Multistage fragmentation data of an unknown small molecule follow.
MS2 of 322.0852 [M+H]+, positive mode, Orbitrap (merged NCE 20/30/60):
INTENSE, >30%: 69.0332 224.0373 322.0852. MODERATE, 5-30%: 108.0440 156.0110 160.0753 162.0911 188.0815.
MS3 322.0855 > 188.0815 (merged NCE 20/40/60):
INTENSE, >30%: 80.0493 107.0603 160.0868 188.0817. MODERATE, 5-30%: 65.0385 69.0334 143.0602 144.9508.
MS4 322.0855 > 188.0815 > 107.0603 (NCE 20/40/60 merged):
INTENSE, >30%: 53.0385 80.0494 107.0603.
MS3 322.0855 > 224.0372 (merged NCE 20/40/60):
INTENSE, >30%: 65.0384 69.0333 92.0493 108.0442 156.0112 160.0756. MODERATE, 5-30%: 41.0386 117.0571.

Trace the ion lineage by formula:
C14H16N3O4S+ -(C4H6N2O)-> C10H10NO3S+
formula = C14H15N3O4S
smiles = c1cc(S(=O)(=O)Nc2cc(C)on2)ccc1NC(=O)C1CC1
